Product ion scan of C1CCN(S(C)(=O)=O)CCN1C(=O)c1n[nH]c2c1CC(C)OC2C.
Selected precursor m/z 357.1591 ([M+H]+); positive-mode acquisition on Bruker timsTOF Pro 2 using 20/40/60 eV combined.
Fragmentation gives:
mz,Intensity,Annotation
67.018,6,C4H3O+
77.039,4,
80.050,2,C5H6N+
101.108,4,C5H13N2+
135.056,62,C7H7N2O+
161.071,3,C9H9N2O+
179.083,100,C9H11N2O2+
339.148,7,C15H23N4O3S+
357.159,67,C15H25N4O4S+
CCS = 181.6
